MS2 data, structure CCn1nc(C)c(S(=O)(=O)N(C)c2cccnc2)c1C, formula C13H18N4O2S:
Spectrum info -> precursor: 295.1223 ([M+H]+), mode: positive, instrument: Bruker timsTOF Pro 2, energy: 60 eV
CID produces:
strong (>30%): 107.0612 [C6H7N2+]
medium (5-30%): 79.0419 [C5H5N+] 80.0493 [C5H6N+]
weak (<5%): 78.0338 [C5H4N+]
CCS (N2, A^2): 168.5
